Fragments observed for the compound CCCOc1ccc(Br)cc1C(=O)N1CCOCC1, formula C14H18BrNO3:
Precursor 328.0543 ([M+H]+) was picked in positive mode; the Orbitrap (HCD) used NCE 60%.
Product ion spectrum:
222.975 (7), 198.939 (100), 188.954 (7), 184.959 (45), 162.067 (4), 147.044 (6), 144.057 (5), 142.949 (15), 134.072 (19), 133.064 (4), 132.057 (6), 119.049 (6), 118.041 (24), 110.036 (6), 88.075 (16), 45.033 (16)
